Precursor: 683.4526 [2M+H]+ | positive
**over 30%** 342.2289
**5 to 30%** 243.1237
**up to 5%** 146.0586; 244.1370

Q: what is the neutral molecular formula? C19H27N5O
Q: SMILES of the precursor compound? CC1CCCN(Cc2ccc(CNC(=O)Nc3cnn(C)c3)cc2)C1
Instrument: Bruker timsTOF Pro 2
Which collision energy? 40 eV
CCS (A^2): 270.6
